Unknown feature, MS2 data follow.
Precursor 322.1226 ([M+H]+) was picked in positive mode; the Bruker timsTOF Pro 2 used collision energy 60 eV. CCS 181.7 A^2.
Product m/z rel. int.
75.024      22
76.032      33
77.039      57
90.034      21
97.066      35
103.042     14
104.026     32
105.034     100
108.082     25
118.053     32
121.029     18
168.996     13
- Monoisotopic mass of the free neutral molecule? 321.1147
- Main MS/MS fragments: 118.053 C7H6N2+, 77.039 C6H5+, 76.032 C6H4+, 75.024 C6H3+
- What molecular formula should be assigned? C15H19N3O3S
- Sum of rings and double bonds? 8
- What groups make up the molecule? sulfonamide; benzene ring
- 2D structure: CC1(C)CC1c1nnc(-c2cccc(S(=O)(=O)N(C)C)c2)o1
- Assigned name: 3-[5-(2,2-dimethylcyclopropyl)-1,3,4-oxadiazol-2-yl]-N,N-dimethylbenzene-1-sulfonamide
